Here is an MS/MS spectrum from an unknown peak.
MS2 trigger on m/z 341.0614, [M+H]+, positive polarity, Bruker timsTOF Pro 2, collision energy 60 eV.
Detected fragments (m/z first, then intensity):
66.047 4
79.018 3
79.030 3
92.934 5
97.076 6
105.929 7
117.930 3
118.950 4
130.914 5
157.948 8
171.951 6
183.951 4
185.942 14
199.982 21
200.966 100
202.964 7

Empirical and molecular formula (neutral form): C13H17BrN4O2
Annotation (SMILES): n1[nH]c(C(=O)N2CCN(C3CC3)C(=O)C2)c(Br)c1CC
